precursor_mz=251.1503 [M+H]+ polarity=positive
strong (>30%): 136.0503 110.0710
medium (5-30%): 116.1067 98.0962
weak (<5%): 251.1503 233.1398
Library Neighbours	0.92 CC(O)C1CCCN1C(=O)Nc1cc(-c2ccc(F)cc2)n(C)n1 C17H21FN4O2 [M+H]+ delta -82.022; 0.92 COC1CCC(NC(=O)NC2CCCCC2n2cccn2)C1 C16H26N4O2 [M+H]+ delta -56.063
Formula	C12H18N4O2
Precursor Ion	C12H19N4O2+
Fragments	136.0503 C6H6N3O+, 116.1067 C6H14NO+, 110.0710 C5H8N3+, 98.0962 C6H12N+
Groups	alcohol; urea
Smiles	O=C(NCCC1(O)CCC1)NCc1cccnn1
Instrument	Orbitrap ID-X
Collision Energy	20% (normalized)
